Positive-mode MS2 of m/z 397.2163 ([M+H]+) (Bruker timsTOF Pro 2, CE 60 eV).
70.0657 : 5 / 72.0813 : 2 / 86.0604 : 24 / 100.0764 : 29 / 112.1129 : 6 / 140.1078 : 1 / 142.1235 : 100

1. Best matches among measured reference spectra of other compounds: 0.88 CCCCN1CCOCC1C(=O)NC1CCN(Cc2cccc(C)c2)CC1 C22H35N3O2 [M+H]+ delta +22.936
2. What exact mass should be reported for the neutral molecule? 396.2083
3. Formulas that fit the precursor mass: C13H32N8O2S2 (+0.1 ppm), C20H32N2O4S (+1.9 ppm), C15H30ClF5N4 (+2.8 ppm), C17H31ClF2N4O2 (-3.4 ppm); 70 CHNOPSFCl formulas within 10 ppm
4. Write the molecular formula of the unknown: C20H32N2O4S
5. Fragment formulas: 142.1235 C8H16NO+, 112.1129 C7H14N+, 100.0764 C5H10NO+, 86.0604 C4H8NO+, 70.0657 C4H8N+
6. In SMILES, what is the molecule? CCCCN1CCOCC1C(=O)Nc1cccc(CS(=O)(=O)C(C)(C)C)c1
